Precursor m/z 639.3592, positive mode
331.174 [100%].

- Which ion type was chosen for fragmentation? [2M+Na]+
- What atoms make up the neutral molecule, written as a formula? C15H24N4O3
- Which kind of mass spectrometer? Bruker timsTOF Pro 2
- CE: 20/40/60 eV combined
- Collision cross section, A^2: 258.4
